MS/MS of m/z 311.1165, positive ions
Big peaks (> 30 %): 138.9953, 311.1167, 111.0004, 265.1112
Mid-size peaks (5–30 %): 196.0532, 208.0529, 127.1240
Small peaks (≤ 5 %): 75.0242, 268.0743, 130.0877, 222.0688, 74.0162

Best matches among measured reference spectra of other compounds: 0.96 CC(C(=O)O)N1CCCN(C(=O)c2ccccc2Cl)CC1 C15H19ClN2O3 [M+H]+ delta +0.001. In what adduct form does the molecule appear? [M+H]+. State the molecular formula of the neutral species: C15H19ClN2O3. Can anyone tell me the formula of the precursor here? C15H20ClN2O3+. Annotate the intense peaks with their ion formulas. 265.1112 C14H18ClN2O+; 208.0529 C11H11ClNO+; 196.0532 C10H11ClNO+; 138.9953 C7H4ClO+; 111.0004 C6H4Cl+. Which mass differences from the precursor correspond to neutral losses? CH2O2 (formic acid (or H2O + CO)) to 265.1112. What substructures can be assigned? carboxylic acid; amide; tertiary amine; benzene ring; aryl chloride. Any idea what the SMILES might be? CC(C(=O)O)N1CCCN(C(=O)c2ccc(Cl)cc2)CC1. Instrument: Bruker timsTOF Pro 2. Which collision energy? 20/40/60 eV combined. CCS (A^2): 170.5.
